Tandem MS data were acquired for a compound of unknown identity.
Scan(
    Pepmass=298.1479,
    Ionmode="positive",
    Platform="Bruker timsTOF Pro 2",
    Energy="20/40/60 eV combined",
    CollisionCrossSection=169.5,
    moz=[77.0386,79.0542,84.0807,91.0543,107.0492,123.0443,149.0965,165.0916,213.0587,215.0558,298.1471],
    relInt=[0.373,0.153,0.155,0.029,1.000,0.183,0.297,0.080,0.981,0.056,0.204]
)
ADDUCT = [M+H]+
NEUTRAL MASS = 297.1399
PRECURSOR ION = C15H24NO3S+
FRAGMENTS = 213.0587 C10H13O3S+; 107.0492 C7H7O+; 77.0386 C6H5+
NEUTRAL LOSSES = C5H11N (piperidine) to 213.0587
DIAGNOSTIC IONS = 84.0807 = tetrahydropyridinium (piperidine type); 77.0386 = phenyl
FORMULA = C15H23NO3S
RDBE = 5
GROUPS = sulfonamide; benzene ring; piperidine
NAME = 1-(4-methyl-2-propoxybenzenesulfonyl)piperidine
SMILES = C1CCN(S(=O)(=O)c2ccc(C)cc2OCCC)CC1
